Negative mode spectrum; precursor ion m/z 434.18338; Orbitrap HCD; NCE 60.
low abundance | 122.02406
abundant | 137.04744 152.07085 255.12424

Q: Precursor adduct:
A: [M-H]-
Q: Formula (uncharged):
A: C23H25N5O4
Q: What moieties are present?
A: methoxy, urea, benzene ring, morpholine
Q: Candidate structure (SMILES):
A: COc1cc(NC(=O)Nc2cccc(-c3ccc(N4CCOCC4)nn3)c2)cc(OC)c1
Q: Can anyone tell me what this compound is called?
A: 3-(3,5-DIMETHOXYPHENYL)-1-{3-[6-(MORPHOLIN-4-YL)PYRIDAZIN-3-YL]PHENYL}UREA
